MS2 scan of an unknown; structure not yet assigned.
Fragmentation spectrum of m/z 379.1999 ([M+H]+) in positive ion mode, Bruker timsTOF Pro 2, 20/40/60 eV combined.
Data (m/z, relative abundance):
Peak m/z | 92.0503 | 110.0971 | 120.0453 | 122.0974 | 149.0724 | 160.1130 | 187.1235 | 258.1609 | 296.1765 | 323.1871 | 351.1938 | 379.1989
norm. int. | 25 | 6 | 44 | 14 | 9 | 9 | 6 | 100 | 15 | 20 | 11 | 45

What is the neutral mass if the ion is [M+H]+? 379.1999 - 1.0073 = 378.1926 Da.
10 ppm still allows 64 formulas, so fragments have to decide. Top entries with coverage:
C16H23FN8O2 -0.5 ppm, 100%
C17H27N6O2P -1.8 ppm, 100%
C21H25F3N2O +1.9 ppm, 100%
C19H22N8O +2.6 ppm, 100%
Candidate C19H22N8O preferred (+2.6 ppm, RDBE 13); candidates such as C16H23FN8O2 achieve the same coverage only with more heteroatom kinds.
Product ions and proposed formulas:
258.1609 C15H20N3O+, loss of C4H3N5
187.1235 C12H15N2+, loss of C7H8N6O
149.0724 C8H9N2O+, loss of C11H14N6
122.0974 C8H12N+, loss of C11H11N7O
120.0453 C7H6NO+, loss of C12H17N7
110.0971 C7H12N+, loss of C12H11N7O
92.0503 C6H6N+, loss of C13H17N7O
The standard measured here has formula C19H22N8O and structure Cc1cnccc1C(=O)NCC12CCCC1CN(c1ccc3nnnn3n1)C2.
